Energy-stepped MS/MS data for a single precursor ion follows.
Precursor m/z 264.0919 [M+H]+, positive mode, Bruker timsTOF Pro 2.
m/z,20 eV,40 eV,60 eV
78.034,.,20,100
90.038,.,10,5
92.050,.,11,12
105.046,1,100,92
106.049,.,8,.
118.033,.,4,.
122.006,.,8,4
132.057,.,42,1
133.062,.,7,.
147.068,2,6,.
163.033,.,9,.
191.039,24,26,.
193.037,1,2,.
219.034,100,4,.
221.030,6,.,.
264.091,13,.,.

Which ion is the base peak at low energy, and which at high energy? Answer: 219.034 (C9H7N4OS+) and 78.034 (C5H4N+), respectively.
fragments: 219.034 C9H7N4OS+, 191.039 C8H7N4S+, 78.034 C5H4N+
formula: C11H13N5OS
smiles: CN(C)C(=O)CSc1n[nH]c(-c2ccccn2)n1
name: N,N-dimethyl-2-{[5-(pyridin-2-yl)-1H-1,2,4-triazol-3-yl]sulfanyl}acetamide
